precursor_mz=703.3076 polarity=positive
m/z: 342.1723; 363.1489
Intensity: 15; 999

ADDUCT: [2M+Na]+
FORMULA: C20H21FN2O2
INSTRUMENT: Bruker timsTOF Pro 2
COLLISION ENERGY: 40 eV
CCS: 285.7
